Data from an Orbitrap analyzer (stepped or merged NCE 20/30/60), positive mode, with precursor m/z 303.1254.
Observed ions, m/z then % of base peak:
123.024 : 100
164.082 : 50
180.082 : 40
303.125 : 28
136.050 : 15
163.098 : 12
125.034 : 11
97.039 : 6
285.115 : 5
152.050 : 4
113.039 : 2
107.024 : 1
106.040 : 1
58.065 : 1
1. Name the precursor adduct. [M+H]+
2. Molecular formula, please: C15H15FN4O2
3. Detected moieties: amide; benzene ring; aryl fluoride
4. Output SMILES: O=C(NCCCNC(=O)c1ccccc1F)c1cnccn1
